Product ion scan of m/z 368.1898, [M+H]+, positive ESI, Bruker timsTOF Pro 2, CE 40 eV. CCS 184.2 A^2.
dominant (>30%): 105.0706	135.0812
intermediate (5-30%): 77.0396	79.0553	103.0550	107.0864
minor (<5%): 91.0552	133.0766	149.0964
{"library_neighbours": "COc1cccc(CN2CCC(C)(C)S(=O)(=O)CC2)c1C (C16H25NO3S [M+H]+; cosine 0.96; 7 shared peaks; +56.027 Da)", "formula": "C19H29NO4S", "precursor_ion": "C19H30NO4S+", "fragments": "135.0812 C9H11O+; 107.0864 C8H11+; 105.0706 C8H9+; 103.0550 C8H7+; 79.0553 C6H7+", "groups": "amide; sulfone; methoxy; benzene ring", "name": "2-[(2-methoxy-5-methylphenyl)methanesulfonyl]-N-methyl-N-(2-methylcyclohexyl)acetamide", "smiles": "C(c1cc(C)ccc1OC)S(=O)(=O)CC(=O)N(C)C1CCCCC1C"}
